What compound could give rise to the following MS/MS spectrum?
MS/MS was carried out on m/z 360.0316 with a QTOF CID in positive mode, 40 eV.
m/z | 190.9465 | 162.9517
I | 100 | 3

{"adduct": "[M+H]+", "neutral_mass": "359.0240", "precursor_ion": "C14H13Cl2FN3O3+", "fragments": "190.9465 C7H2Cl2FO+, 162.9517 C6H2Cl2F+", "formula": "C14H12Cl2FN3O3", "rdbe": "9", "groups": "amide, alcohol, benzene ring, pyrrolidine, aryl fluoride, aryl chloride", "smiles": "Cc1nnc(C2CC(O)CN2C(=O)c2cc(F)c(Cl)cc2Cl)o1"}
